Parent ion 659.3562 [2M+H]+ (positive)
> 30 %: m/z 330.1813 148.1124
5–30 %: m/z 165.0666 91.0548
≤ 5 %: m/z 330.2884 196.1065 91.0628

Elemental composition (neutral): C18H23N3O3
Main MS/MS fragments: 330.1813 C18H24N3O3+; 165.0666 C8H9N2O2+; 148.1124 C10H14N+; 91.0548 C7H7+
Which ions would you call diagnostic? 91.0548 = benzyl/tropylium
Deduced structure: Cc1c(C(=O)N(C)C(CO)Cc2ccccc2)nn2c1OCCC2
Instrument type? Bruker timsTOF Pro 2
Energy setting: stepped 20/40/60 eV
Collision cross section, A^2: 247.4
